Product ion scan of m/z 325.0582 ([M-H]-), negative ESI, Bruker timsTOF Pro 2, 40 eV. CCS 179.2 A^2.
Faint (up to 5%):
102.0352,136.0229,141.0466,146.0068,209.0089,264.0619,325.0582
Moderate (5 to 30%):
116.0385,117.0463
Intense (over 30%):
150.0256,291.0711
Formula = C16H14N4S2
Smiles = Cc1sc2nc(SCc3ccc(C#N)cc3)nc(N)c2c1C
